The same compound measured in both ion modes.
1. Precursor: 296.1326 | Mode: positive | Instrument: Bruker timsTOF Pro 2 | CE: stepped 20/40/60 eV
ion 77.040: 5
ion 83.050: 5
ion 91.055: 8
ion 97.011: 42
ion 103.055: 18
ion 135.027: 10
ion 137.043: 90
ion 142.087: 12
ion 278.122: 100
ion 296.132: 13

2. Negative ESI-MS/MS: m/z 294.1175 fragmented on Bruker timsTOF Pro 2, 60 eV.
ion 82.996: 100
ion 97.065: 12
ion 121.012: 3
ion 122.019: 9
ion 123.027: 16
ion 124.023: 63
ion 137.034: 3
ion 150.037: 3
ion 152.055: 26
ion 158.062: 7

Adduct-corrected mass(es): 295.1253 from 296.1326 as [M+H]+; 295.1248 from 294.1175 as [M-H]-.
Formula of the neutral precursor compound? C15H21NO3S. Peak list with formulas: from the [M-H]- precursor, 152.055 C8H10NS-, 124.023 C6H6NS-, 123.027 C7H7S-, 97.065 C6H9O-, 82.996 C4H3S-. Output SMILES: CC(C)(CC(=O)O)CC(=O)N1CCCC1c1ccsc1.
